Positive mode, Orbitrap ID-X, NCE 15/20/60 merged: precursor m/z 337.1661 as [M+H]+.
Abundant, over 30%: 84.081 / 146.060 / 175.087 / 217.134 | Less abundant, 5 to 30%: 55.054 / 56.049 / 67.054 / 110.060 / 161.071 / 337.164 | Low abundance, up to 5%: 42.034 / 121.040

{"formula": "C19H20N4O2", "smiles": "Cc1cccc(NC(=O)N2CCC(Oc3ncccc3C#N)CC2)c1"}
